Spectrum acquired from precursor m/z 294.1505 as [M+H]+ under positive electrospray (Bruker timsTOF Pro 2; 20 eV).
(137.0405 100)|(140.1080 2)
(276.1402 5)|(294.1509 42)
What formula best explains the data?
C16H20FNO3
Identify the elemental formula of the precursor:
C16H21FNO3+
Annotated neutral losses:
H2O (water) to 276.1402
Proposed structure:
Cc1ccc(C(=O)N2CCCC(CC(=O)O)CC2)c(F)c1
Identify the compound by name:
2-[1-(2-fluoro-4-methylbenzoyl)azepan-4-yl]acetic acid
